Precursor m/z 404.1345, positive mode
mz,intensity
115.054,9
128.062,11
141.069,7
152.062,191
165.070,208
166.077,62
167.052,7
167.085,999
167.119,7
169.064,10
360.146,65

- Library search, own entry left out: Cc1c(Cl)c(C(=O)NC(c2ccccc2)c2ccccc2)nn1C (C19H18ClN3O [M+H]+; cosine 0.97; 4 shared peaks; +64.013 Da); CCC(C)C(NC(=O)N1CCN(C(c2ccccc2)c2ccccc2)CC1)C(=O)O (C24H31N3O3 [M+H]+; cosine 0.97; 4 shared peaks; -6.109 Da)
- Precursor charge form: [M+H]+
- Elemental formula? C21H17N5O4
- Determine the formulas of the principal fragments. 360.146 C20H18N5O2+, 167.085 C13H11+, 166.077 C13H10+, 165.070 C13H9+
- Assigned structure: O=C(O)Cn1cnc2c(NC(=O)OC(c3ccccc3)c3ccccc3)ncnc21
- Instrument: Orbitrap ID-X
- CE: stepped or merged NCE 15/20/60
